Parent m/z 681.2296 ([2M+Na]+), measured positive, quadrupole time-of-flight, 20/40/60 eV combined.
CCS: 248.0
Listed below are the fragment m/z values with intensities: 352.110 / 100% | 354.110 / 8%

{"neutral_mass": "329.1198", "formula": "C17H19N3O2S"}
